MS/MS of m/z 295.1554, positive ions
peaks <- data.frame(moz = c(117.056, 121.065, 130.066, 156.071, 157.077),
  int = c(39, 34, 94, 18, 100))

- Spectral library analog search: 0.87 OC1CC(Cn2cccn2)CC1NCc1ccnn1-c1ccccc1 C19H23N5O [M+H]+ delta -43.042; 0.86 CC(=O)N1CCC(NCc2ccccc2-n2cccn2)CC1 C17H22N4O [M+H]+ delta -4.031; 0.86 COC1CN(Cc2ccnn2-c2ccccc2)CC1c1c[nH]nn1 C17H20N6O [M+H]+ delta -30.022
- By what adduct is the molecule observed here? [M+H-H2O]+
- What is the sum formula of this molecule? C17H20N4O2
- What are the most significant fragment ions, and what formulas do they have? 157.077 C10H9N2+, 130.066 C9H8N+, 117.056 C8H7N+
- Assigned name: 7-oxo-N-{[2-(1H-pyrazol-1-yl)phenyl]methyl}azepane-2-carboxamide
- Structure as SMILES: O=C1CCCCC(C(=O)NCc2ccccc2-n2cccn2)N1
- Instrument: Bruker timsTOF Pro 2
- Collision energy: 40 eV
- CCS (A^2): 161.9
